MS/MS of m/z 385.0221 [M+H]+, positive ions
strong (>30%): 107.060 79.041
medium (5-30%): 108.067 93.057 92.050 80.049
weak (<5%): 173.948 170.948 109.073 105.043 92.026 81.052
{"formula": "C15H17BrN2O3S", "rdbe": "8", "smiles": "CCCOc1cc(S(=O)(=O)NCc2cccnc2)ccc1Br", "instrument": "Bruker timsTOF Pro 2", "collision_energy": "60 eV", "ccs": "187.6"}
